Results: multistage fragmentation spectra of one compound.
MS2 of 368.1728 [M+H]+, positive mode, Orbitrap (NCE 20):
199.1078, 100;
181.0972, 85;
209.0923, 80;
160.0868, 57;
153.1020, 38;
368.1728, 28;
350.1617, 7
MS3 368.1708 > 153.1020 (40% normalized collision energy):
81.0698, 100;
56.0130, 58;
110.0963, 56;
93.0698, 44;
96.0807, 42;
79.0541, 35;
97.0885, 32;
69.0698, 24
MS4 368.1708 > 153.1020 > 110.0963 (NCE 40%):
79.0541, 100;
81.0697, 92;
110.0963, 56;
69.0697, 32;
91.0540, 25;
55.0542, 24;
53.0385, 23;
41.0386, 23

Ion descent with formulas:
C19H22N5O3+ -(C11H9N3O2)-> C8H13N2O+ -(CHNO)-> C7H12N+
FORMULA	C19H21N5O3
SMILES	O=C(CN1C(=O)NC2(CCCCC2)C1=O)Nc1cccc(-c2cn[nH]c2)c1
